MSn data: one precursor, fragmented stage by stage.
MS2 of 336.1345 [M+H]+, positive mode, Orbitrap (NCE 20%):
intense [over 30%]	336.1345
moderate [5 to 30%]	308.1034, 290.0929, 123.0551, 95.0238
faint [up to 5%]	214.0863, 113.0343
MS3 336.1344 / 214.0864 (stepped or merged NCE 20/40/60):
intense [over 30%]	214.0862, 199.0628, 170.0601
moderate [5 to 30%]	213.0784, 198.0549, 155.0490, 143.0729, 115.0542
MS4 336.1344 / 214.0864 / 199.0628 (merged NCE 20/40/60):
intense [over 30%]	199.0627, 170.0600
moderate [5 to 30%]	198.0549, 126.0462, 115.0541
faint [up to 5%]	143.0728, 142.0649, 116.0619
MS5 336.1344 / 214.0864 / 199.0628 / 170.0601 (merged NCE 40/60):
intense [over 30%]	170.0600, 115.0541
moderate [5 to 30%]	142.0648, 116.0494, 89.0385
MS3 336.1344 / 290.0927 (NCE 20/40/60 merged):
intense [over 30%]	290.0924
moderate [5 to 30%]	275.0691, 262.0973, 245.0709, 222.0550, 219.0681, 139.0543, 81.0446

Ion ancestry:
C19H18N3O3+, minus C6H6N2O gives C13H12NO2+, minus CH3 gives C12H9NO2+, minus CHO gives C11H8NO+
C19H18N3O3+, minus C2H6O gives C17H12N3O2+
Q: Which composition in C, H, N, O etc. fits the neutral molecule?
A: C19H17N3O3
Q: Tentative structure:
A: CCn1nccc1C(=O)Nc1cc2oc3ccccc3c2cc1OC
